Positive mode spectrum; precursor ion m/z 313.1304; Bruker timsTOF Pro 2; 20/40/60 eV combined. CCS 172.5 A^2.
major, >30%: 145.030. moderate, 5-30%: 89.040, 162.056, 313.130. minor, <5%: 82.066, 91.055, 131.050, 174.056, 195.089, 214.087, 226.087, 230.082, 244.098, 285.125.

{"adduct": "[M+H]+", "formula": "C16H16N4O3", "groups": "amide; alcohol; benzene ring; pyrrolidine; furan", "smiles": "O=C(c1cc2ccccc2o1)N1CCC(O)(Cn2ccnn2)C1"}
